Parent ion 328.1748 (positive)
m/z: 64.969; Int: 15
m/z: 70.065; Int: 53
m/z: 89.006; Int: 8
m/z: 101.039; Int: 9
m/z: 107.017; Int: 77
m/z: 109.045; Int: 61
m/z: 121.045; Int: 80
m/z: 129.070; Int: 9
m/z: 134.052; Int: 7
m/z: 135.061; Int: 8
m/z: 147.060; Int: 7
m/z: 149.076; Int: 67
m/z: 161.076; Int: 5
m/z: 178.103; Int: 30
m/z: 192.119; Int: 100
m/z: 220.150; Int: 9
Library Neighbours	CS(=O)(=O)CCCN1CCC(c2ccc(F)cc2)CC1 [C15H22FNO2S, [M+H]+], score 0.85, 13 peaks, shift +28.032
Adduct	[M+H]+
Formula	C17H26FNO2S
Fragments	192.119 C12H15FN+; 178.103 C11H13FN+; 149.076 C10H10F+; 121.045 C8H6F+; 109.045 C7H6F+; 107.017 C3H7O2S+; 70.065 C4H8N+; 64.969 HO2S+
Groups	sulfone, tertiary amine, benzene ring, piperidine, aryl fluoride
Smiles	CC(C)S(=O)(=O)CCCN1CCC(c2ccc(F)cc2)CC1
Instrument	Bruker timsTOF Pro 2
Collision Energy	60 eV
Ccs	178.1
